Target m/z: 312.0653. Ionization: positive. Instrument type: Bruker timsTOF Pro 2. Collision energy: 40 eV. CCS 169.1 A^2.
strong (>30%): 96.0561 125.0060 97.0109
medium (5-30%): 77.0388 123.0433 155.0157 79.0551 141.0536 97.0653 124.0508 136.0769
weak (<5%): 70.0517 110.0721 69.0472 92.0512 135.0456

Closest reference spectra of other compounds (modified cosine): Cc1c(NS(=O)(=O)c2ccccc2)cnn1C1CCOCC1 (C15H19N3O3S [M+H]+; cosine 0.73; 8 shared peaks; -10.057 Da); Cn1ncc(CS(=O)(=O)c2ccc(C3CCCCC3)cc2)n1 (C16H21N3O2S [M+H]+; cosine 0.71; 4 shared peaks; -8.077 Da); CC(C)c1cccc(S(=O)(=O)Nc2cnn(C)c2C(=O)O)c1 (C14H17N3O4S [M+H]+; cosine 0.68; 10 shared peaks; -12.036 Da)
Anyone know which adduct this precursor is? [M+H]+
Possible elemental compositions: C7H16F2NO8P (-0.4 ppm), C10H7F2N7O3 (+0.6 ppm), C12H13N3O5S (+1.4 ppm); 68 CHNOPSFCl formulas within 10 ppm
What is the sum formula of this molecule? C12H13N3O5S
Elemental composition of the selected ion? C12H14N3O5S+
Count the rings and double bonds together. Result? 8
Tentative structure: COc1ccccc1S(=O)(=O)Nc1cnn(C)c1C(=O)O
